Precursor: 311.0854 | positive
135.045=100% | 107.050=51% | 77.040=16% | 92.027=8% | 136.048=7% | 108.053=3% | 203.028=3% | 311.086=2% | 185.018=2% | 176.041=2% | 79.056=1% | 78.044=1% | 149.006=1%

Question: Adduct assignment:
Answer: [M+H]+
Question: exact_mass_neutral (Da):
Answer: 310.0776
Question: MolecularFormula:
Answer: C17H14N2O2S
Question: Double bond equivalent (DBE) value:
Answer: 12
Question: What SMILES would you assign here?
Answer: COc1cccc(C(=O)Nc2scnc2-c2ccccc2)c1
Question: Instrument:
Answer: Bruker timsTOF Pro 2
Question: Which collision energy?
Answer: 40 eV
Question: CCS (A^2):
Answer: 174.2
